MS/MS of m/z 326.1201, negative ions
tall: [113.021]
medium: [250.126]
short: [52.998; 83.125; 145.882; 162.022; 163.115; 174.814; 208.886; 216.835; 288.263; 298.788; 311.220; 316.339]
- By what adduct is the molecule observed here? [M-H]-
- Monoisotopic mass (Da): 327.1282
- State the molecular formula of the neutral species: C16H19F2NO4
- Proposed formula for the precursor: C16H18F2NO4-
- Common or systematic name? 3-{N-[(3,4-difluorophenyl)methyl]-2-(oxolan-3-yl)acetamido}propanoic acid
- What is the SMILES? O=C(O)CCN(Cc1ccc(F)c(F)c1)C(=O)CC1CCOC1
- Instrument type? Bruker timsTOF Pro 2
- CE: 60 eV
- CCS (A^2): 186.3
